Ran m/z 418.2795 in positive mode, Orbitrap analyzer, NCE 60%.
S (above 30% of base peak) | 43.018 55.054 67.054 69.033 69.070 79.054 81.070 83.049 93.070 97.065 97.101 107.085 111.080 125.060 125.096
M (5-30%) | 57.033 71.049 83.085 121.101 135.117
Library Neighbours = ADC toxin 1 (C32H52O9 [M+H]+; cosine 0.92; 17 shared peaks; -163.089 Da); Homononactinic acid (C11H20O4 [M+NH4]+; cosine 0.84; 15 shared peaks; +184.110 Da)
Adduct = [M+NH4]+
Formula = C21H36O7
Fragments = 125.096 C8H13O+; 107.085 C8H11+; 81.070 C6H9+
Np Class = Polyketides > Polyethers
Smiles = CCC(O)CC1CCC(C(C)C(=O)OC(C)CC2CCC(C(C)C(=O)O)O2)O1
Name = Bonactin
